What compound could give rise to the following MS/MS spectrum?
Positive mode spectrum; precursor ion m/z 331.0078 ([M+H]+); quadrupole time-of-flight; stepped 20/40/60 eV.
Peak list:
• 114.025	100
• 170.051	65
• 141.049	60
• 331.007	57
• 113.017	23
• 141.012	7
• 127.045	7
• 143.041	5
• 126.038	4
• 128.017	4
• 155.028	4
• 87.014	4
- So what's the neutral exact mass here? 329.9997
- Deduce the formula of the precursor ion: C13H13Cl2N2O2S+
- Major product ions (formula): 170.051 C7H10N2OS+; 141.049 C6H9N2S+; 114.025 C4H6N2S+
- What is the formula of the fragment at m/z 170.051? C7H10N2OS+
- m/z 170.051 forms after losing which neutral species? C6H3Cl2O
- What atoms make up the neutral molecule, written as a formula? C13H12Cl2N2O2S
- Total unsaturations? 8
- Detected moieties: amide; benzene ring; thiazole; aryl chloride
- Please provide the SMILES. Cc1ncsc1NC(=O)C(C)Oc1ccc(Cl)cc1Cl
- Known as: 2-(2,4-dichlorophenoxy)-N-(4-methyl-1,3-thiazol-5-yl)propanamide
